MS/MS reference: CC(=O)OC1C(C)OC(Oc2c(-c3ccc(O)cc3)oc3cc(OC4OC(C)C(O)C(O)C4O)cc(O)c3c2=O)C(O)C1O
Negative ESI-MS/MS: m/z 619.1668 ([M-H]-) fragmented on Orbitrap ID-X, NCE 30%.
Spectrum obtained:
```
mz 283.0231 intens 11 [C15H7O6-]
mz 285.0391 intens 100 [C15H9O6-]
mz 430.0896 intens 29 [C21H18O10-]
mz 431.0972 intens 44 [C21H19O10-]
```
